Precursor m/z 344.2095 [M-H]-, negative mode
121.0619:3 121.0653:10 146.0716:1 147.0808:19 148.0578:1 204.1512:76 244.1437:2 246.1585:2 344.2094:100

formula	C18H27N5O2
precursor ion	C18H26N5O2-
fragments	204.1512 C12H18N3-
smiles	Cc1cc(NC(=O)CN2CCNC(=O)C2)cnc1N1CCCCC1C
instrument	Bruker timsTOF Pro 2
collision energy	20/40/60 eV combined
ccs	196.7
